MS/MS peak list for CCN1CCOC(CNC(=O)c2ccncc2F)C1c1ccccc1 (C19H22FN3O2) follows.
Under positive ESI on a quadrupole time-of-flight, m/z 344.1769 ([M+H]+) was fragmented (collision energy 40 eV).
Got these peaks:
[204.1388, 0.26]; [161.1204, 0.08]; [158.0962, 0.05]; [146.0976, 0.05]; [144.0818, 0.07]; [143.0862, 0.05]; [124.0198, 1.00]; [117.0703, 0.36]; [115.0549, 0.06]; [113.0839, 0.07]; [96.0245, 0.06]; [91.0545, 0.17]; [72.0810, 0.47]
CCS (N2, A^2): 181.8
